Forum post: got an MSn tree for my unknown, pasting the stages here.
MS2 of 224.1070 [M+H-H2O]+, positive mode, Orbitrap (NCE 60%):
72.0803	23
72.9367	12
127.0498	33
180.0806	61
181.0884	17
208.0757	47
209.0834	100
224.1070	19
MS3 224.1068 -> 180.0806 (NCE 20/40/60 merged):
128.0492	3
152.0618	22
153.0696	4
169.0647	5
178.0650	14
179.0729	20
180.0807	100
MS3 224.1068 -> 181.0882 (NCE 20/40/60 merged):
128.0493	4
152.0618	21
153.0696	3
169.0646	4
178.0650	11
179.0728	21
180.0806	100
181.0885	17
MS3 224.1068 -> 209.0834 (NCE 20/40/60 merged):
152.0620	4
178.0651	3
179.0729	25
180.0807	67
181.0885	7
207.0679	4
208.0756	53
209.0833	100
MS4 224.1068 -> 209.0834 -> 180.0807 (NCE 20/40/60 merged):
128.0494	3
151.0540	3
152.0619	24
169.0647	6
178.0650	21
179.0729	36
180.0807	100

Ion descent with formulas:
C15H14NO+ -(C2H4O)-> C13H10N+
C15H14NO+ -(C2H3O)-> C13H11N+
C15H14NO+ -(CH3)-> C14H11NO+ -(CHO)-> C13H10N+
FORMULA	C15H15NO2
NAME	mefenamic acid
SMILES	Cc1cccc(Nc2ccccc2C(=O)O)c1C
